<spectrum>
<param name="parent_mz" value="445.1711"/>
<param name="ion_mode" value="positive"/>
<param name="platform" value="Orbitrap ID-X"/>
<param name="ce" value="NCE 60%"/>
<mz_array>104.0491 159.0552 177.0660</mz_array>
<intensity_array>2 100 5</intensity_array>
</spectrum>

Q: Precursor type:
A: [M+H]+
Q: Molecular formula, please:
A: C20H19F3N8O
Q: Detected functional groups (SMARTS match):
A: amide; benzene ring; pyrazole; trifluoromethyl
Q: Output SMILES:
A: Cn1nc(C(=O)N2CCCN(c3ccc4nnc(C(F)(F)F)n4n3)CC2)c2ccccc21
